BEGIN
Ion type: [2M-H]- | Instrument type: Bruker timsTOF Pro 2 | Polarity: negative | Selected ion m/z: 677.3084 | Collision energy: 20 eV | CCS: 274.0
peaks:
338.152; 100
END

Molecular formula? C19H21N3O3
Please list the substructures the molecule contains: amide; lactam; aniline nitrogen; benzene ring
Give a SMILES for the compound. CC(COc1ccccc1)NC(=O)c1ccc2c(c1)NC(=O)CN2C
Common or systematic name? 1-methyl-3-oxo-N-(1-phenoxypropan-2-yl)-1,2,3,4-tetrahydroquinoxaline-6-carboxamide
